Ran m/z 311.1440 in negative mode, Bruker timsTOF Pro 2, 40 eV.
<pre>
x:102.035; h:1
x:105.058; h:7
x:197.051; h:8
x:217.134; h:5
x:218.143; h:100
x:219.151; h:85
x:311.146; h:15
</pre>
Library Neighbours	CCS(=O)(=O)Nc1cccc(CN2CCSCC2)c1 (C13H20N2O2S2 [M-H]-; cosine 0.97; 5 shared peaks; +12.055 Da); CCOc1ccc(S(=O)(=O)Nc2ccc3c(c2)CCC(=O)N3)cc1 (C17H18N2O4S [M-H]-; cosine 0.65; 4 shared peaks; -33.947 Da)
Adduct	[M-H]-
Formula	C15H24N2O3S
Precursor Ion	C15H23N2O3S-
Fragments	219.151 C13H19N2O-; 218.143 C13H18N2O-; 197.051 C9H11NO2S-
Smiles	CCS(=O)(=O)Nc1cccc(CN2CC(C)OC(C)C2)c1
